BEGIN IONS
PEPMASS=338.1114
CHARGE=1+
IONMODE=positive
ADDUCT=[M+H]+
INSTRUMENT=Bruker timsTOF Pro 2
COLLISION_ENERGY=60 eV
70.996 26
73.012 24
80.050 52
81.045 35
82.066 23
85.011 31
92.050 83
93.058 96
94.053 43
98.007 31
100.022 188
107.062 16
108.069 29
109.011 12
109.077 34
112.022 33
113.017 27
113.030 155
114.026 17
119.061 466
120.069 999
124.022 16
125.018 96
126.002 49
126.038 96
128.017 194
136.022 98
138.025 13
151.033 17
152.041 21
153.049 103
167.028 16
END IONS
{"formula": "C14H19N5OS2", "groups": "amide, thioether, thiazole", "smiles": "CC(=O)N(c1nc(CSc2nncn2C(C)C)cs1)C1CC1"}
